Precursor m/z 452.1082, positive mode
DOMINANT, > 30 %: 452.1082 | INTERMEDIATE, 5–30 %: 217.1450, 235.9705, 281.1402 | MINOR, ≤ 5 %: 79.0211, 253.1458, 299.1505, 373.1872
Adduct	[M+H]+
Formula	C22H22BrN5O
Fragments	281.1402 C16H17N4O+
Smiles	O=c1cc(CNc2ccc(Br)cc2)nc2nc(-c3ccc(C(C)(C)C)cc3)[nH]n12
Name	5-{[(4-BROMOPHENYL)AMINO]METHYL}-2-(4-TERT-BUTYLPHENYL)-4H,7H-[1,2,4]TRIAZOLO[1,5-A]PYRIMIDIN-7-ONE
Instrument	Orbitrap ID-X
Collision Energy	NCE 20
